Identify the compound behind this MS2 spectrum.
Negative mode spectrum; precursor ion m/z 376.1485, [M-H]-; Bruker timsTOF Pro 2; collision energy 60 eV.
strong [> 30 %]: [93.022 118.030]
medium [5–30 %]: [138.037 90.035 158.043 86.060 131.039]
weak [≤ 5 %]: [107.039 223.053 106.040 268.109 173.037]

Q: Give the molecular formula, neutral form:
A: C19H21F2N3O3
Q: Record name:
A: 2-(2,2-difluoroethoxy)-N-{2-[(N-ethylacetamido)methyl]phenyl}pyridine-4-carboxamide
Q: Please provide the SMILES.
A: CCN(Cc1ccccc1NC(=O)c1ccnc(OCC(F)F)c1)C(C)=O
